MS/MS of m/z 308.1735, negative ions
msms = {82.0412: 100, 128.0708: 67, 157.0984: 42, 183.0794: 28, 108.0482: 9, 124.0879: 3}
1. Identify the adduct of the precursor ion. [M-H]-
2. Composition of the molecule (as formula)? C14H23N5O3
3. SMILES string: CCCn1nccc1NC(=O)NCC1(C(N)=O)CCOCC1
4. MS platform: Bruker timsTOF Pro 2
5. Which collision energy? 40 eV
6. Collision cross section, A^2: 177.8
